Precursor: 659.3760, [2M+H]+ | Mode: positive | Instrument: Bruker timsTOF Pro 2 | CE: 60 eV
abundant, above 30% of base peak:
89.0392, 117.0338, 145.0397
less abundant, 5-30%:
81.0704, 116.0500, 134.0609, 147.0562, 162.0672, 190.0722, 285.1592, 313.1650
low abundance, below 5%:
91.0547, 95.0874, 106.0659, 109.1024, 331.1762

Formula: C17H23N5O2
Smiles: NC(=O)c1ccc(-c2nnn(CCCCC3CCOCC3)n2)cc1
Name: 4-{2-[4-(oxan-4-yl)butyl]-2H-1,2,3,4-tetrazol-5-yl}benzamide
